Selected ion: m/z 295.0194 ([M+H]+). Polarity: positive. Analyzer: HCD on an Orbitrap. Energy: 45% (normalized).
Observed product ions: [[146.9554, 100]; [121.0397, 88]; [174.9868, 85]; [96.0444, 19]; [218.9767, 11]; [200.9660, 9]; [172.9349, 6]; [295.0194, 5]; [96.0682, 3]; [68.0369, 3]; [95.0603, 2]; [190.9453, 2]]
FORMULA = C11H11BrN4O
GROUPS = amide, pyridine, pyrazole, aryl bromide
SMILES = CCn1cc(Br)c(C(=O)Nc2cccnc2)n1
